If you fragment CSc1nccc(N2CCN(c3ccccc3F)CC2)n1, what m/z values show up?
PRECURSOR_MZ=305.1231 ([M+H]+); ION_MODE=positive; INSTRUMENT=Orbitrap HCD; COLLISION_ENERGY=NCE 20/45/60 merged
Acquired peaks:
91.0541 = 5
95.0603 = 2
118.0650 = 3
120.0556 = 3
122.0400 = 3
122.0712 = 6
125.0167 = 3
127.0323 = 2
136.0557 = 2
138.0713 = 17
141.0480 = 4
148.0869 = 6
168.0590 = 21
194.0747 = 8
305.1227 = 100
